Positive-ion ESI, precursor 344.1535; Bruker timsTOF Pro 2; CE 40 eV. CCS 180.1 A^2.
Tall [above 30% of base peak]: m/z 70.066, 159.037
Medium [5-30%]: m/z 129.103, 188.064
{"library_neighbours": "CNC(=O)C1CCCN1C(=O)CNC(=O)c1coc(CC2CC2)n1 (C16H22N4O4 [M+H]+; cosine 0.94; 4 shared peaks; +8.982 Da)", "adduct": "[M+H]+", "neutral_mass": "343.1456", "candidate_formulas": "C14H19F2N5O3 (+1.8 ppm), C12H24F2N3O4P (-3.0 ppm), C13H24ClF2N3O3 (-3.5 ppm), C15H28Cl2FNO2 (-5.5 ppm), C9H17F4N9O (-8.7 ppm); 50 CHNOPSFCl formulas within 10 ppm", "formula": "C14H19F2N5O3", "fragments": "159.037 C6H5F2N2O+, 129.103 C6H13N2O+, 70.066 C4H8N+", "smiles": "CNC(=O)C1CCCN1C(=O)CNC(=O)c1cc(C(F)F)n(C)n1"}
